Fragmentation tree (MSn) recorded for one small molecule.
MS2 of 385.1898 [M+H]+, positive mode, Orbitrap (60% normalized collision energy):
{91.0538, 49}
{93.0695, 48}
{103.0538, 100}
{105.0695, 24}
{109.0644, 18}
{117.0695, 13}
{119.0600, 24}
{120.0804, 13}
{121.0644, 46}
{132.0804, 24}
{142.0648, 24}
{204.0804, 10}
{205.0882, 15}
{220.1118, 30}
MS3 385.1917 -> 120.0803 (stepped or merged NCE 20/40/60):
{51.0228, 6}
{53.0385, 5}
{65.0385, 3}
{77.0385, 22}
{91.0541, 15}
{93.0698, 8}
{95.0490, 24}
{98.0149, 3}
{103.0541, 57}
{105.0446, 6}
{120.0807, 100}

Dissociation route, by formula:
C25H25N2O2+ -(C17H15NO2)-> C8H10N+
formula: C25H24N2O2
smiles: Cc1ccc(OCC(=O)NCC(c2ccccc2)c2c[nH]c3ccccc23)cc1
